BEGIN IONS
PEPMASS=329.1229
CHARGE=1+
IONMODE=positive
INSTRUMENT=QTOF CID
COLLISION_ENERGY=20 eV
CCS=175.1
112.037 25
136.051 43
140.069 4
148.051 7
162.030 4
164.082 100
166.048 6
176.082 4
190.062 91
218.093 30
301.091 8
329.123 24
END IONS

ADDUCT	[M+H]+
FORMULA	C14H15F3N4O2
SMILES	CCOc1ncccc1-c1noc(C2CN(CC(F)(F)F)C2)n1
